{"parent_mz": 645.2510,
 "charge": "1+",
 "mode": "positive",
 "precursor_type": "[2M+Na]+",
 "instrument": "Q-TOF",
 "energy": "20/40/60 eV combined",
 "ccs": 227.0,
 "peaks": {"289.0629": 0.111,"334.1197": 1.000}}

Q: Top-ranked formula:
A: C14H21N3O3S
Q: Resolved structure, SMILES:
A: C1CCN(Cc2ccc(CNS(=O)(=O)N(C)C)cc2)C1=O
